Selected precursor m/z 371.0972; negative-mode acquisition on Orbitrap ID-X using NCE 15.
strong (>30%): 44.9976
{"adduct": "[M+HCOO]-", "candidate_formulas": "C14H13F3N4O2 (-0.2 ppm), C19H16ClFN2 (+1.2 ppm), C14H21F3OS2 (+1.2 ppm); 34 CHNOPSFCl formulas within 5 ppm", "formula": "C14H13F3N4O2", "smiles": "C1CN(C(=O)c2ccoc2)CCN1c1ccc(C(F)(F)F)nn1"}
